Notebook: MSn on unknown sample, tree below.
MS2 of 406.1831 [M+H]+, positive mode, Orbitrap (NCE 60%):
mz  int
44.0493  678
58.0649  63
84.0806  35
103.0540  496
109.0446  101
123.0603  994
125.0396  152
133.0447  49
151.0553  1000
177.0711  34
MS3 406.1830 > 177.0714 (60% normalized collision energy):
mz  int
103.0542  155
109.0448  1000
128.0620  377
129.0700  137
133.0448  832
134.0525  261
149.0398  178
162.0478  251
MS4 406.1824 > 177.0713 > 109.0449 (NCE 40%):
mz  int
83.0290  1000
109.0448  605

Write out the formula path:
C22H26F2NO4+ -(C11H16FNO3)-> C11H10FO+ -(C4H4O)-> C7H6F+
- What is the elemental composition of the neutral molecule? C22H25F2NO4
- Name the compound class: Benzopyrans / 1-benzopyrans
- Deduced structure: C1Cc2cc(F)ccc2OC1C(O)CNCC(O)C1CCc2cc(F)ccc2O1
- Exam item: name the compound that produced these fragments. Levonebivolol
